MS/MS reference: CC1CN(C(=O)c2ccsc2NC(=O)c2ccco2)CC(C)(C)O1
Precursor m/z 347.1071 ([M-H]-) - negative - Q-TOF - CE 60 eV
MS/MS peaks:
m/z (Th), Relative, Annotation
91.0317, 6, 
92.9967, 7, 
95.9917, 46, C4H2NS-
96.9990, 26, C4H3NS-
102.0349, 8, 
107.0244, 8, 
119.0250, 14, 
123.9860, 100, C5H2NOS-
126.0378, 6, C6H8NS-
140.0540, 8, C7H10NS-
158.0251, 29, 
189.9969, 15, C9H4NO2S-
193.0421, 11, 
217.9915, 28, C10H4NO3S-
219.1133, 27, 
252.0970, 9, 
CCS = 178.2
